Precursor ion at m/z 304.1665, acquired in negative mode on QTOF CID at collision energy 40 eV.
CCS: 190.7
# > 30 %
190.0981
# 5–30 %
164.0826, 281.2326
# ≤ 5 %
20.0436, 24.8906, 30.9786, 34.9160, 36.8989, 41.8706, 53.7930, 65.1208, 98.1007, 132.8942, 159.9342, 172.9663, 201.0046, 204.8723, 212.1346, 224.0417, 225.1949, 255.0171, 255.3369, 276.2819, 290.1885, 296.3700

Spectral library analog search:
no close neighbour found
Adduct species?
[M-H]-
Formula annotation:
C16H23N3O3
Does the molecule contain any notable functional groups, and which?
carboxylic acid; methoxy; piperidine; pyrimidine
Any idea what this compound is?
1-(2-cyclopropyl-5-methoxy-6-methylpyrimidin-4-yl)-3-methylpiperidine-3-carboxylic acid
Structure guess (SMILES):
COc1c(C)nc(C2CC2)nc1N1CCCC(C)(C(=O)O)C1
